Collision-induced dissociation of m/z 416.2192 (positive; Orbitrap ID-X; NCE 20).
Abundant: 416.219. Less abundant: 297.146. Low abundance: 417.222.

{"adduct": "[M+H]+", "formula": "C23H25N7O", "fragments": "297.146 C15H17N6O+", "smiles": "COc1ccc(Nc2nc(N3CCN(c4ccccc4)CC3)c3cnn(C)c3n2)cc1"}
